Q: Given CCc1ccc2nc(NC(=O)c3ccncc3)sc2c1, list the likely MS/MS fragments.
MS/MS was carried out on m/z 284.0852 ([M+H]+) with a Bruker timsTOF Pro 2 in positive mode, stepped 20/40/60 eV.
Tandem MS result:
Big peaks [above 30% of base peak]: 80.049 [C5H6N+]; 284.086 [C15H14N3OS+]
Mid-size peaks [5-30%]: 79.042 [C5H5N+]; 162.025 [C8H6N2S+]; 205.044 [C10H9N2OS+]; 241.071; 256.090 [C14H14N3S+]
CCS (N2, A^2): 171.8
